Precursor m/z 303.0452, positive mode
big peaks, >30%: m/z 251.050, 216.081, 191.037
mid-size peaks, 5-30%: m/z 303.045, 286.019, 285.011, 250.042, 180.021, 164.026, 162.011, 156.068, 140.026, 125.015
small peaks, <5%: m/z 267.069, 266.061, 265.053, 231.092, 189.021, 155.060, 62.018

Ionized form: [M+H]+. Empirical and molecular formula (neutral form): C16H12Cl2N2. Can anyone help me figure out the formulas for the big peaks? 251.050 C16H10ClN+, 216.081 C16H10N+, 191.037 C10H8ClN2+, 164.026 C9H7ClN+, 156.068 C10H8N2+. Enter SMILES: Nc1nc2cc(Cl)ccc2cc1Cc1ccc(Cl)cc1. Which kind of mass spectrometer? Orbitrap ID-X. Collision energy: NCE 60%.
